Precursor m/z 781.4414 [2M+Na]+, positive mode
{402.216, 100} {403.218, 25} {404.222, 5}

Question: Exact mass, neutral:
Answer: 379.2260
Question: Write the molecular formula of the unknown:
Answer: C23H29N3O2
Question: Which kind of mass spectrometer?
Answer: Bruker timsTOF Pro 2
Question: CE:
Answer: 40 eV
Question: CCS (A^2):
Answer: 277.5
